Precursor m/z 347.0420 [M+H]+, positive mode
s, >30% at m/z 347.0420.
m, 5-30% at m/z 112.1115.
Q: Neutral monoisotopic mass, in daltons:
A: 346.0351
Q: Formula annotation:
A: C13H19BrN2O2S
Q: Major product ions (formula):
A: 112.1115 C7H14N+
Q: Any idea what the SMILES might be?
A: CCN1CCCC1CNS(=O)(=O)c1ccc(Br)cc1
Q: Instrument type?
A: Orbitrap ID-X
Q: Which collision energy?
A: 20% (normalized)
